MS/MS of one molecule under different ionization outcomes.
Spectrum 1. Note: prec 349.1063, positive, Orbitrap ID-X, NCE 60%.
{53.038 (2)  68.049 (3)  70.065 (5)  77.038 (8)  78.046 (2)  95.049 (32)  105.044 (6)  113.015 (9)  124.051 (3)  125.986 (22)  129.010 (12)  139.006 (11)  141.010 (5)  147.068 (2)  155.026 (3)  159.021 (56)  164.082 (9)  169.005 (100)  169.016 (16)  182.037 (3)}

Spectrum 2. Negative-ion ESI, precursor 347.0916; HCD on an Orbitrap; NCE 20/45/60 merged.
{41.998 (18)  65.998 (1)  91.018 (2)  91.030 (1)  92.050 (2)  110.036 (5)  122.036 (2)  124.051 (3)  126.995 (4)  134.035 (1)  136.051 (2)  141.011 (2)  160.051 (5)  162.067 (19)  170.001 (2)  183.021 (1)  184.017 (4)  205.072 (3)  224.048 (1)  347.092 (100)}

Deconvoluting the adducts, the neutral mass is 348.0990 from 349.1063 as [M+H]+, 348.0989 from 347.0916 as [M-H]-.
{"formula": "C16H17ClN4O3", "fragments": "from the [M+H]+ precursor, 169.005 C8H6ClO2+, 164.082 C8H10N3O+, 129.010 C6H6ClO+, 113.015 C6H6Cl+, 77.038 C6H5+", "smiles": "c1c(N2CCC(NC(=O)c3ccc(Cl)c(OC)c3)C2)nc[nH]c1=O"}
